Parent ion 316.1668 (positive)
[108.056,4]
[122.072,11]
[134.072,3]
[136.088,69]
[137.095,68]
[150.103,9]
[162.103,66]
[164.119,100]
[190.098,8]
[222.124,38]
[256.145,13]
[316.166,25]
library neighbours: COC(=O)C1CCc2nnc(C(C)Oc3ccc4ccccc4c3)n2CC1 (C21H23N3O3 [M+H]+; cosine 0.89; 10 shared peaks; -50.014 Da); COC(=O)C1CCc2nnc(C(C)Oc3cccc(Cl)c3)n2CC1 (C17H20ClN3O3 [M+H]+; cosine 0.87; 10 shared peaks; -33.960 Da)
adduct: [M+H]+
formula: C17H21N3O3
fragments: 256.145 C15H18N3O+, 222.124 C11H16N3O2+, 164.119 C9H14N3+, 162.103 C9H12N3+, 136.088 C7H10N3+
rdbe: 9
smiles: COC(=O)C1CCc2nnc(CCOc3ccccc3)n2CC1
instrument: Bruker timsTOF Pro 2
collision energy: 40 eV
ccs: 177.2
